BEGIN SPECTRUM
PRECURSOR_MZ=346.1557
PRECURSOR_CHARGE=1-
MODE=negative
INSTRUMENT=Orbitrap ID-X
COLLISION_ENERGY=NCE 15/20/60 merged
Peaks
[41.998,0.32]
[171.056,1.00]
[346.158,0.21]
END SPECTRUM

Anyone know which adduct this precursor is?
[M-H]-
Which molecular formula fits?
C21H21N3O2
2D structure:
O=C(NCc1cccc2cc[nH]c12)N1CCC2(C1)OCc1ccccc12
